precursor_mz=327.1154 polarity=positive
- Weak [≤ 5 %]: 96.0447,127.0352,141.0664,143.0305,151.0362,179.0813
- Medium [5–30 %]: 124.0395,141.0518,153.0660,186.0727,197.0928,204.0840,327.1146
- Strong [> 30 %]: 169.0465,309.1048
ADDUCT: [M+H]+
FORMULA: C15H16F2N2O4
PRECURSOR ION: C15H17F2N2O4+
FRAGMENTS: 309.1048 C15H15F2N2O3+, 169.0465 C9H7F2O+, 124.0395 C6H6NO2+
RDBE: 8
GROUPS: amide; alcohol; benzene ring; aryl fluoride
SMILES: c1(CC(=O)NCC(O)COc2ccc(F)c(F)c2)cc(C)on1
INSTRUMENT: Bruker timsTOF Pro 2
COLLISION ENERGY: 20 eV
CCS: 174.6
